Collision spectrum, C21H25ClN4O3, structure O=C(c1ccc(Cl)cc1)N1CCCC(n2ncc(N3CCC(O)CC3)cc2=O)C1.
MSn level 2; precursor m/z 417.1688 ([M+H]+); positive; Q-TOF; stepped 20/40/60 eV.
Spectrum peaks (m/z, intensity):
	111.0000; 0.11 C6H4Cl+
	138.9953; 0.71 C7H4ClO+
	196.1089; 0.12 C9H14N3O2+
	222.0690; 0.20 C12H13ClNO+
	334.0963; 0.05
	417.1707; 1.00 C21H26ClN4O3+
CCS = 205.1
